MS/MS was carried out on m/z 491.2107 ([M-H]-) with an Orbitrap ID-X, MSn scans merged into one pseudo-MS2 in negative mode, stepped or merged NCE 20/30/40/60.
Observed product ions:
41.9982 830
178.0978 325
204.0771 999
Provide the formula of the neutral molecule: C27H29FN4O4
What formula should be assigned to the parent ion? C27H28FN4O4-
Write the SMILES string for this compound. COc1cc2c(cc1OC)C(c1ccc(F)cc1)N(C(=O)NC(C)C(=O)NCc1ccccn1)CC2
